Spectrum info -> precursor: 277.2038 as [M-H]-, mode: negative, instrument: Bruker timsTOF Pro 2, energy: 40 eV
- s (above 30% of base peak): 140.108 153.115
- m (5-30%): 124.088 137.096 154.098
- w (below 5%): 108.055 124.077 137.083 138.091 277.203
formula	C15H26N4O
smiles	CC(C)(C)c1nc(CNC(=O)CC(C)(C)C2CC2)n[nH]1
